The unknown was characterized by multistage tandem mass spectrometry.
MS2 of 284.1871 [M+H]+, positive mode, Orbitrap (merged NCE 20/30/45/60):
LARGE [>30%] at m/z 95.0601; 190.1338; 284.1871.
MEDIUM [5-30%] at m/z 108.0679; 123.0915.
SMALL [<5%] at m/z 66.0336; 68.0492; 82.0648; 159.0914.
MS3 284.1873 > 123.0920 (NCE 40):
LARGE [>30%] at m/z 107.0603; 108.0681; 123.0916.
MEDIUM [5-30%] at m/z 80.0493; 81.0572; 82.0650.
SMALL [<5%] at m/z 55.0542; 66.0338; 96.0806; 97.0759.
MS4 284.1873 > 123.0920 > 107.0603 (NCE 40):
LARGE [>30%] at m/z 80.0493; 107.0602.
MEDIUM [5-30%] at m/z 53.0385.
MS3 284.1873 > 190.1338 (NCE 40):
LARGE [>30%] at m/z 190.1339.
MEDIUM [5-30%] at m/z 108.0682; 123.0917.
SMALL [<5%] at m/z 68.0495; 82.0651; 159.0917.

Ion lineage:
C16H22N5+ -(C5H6N2)-> C11H16N3+
Question: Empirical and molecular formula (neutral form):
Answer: C16H21N5
Question: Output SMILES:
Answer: Cc1[nH]ncc1CN(C)c1nc(C2CC2)nc2c1CCC2
